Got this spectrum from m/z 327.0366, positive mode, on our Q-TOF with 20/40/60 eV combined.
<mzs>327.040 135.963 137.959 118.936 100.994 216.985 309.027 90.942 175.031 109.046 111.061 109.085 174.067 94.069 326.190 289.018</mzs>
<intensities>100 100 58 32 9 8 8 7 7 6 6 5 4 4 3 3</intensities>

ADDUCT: [M+H]+
CANDIDATE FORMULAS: C7H12ClFN8S2 (-1.7 ppm), C11H13ClF2N2O3S (-3.1 ppm), C13H7N6O3P (-7.4 ppm), C9H4F2N8O4 (-9.3 ppm); 113 CHNOPSFCl formulas within 10 ppm
FORMULA: C11H13ClF2N2O3S
SMILES: O=C(NCC1(O)CCC(F)(F)CC1)c1snc(O)c1Cl
